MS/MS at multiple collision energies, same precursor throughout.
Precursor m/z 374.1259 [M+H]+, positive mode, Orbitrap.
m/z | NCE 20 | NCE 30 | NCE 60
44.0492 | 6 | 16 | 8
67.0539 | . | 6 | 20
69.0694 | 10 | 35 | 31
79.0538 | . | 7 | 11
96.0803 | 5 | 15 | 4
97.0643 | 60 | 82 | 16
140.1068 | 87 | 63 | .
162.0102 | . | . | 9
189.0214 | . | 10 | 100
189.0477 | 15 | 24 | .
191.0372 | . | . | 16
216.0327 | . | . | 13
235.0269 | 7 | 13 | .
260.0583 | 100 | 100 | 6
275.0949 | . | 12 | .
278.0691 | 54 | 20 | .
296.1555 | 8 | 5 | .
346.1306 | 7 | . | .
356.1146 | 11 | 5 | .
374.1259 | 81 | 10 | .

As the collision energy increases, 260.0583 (C13H11ClN3O+) gives way to 189.0214 (C10H6ClN2+) as the dominant ion.
Formula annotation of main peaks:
356.1146 C19H19ClN3O2+; 278.0691 C13H13ClN3O2+; 260.0583 C13H11ClN3O+; 216.0327 C11H7ClN3+; 191.0372 C10H8ClN2+; 189.0214 C10H6ClN2+; 140.1068 C8H14NO+; 97.0643 C6H9O+
Which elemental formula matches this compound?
C19H20ClN3O3
Enter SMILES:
O=C(c1ccnc(-c2ccc(Cl)cc2)n1)N1CCOC2(CCOCC2)C1
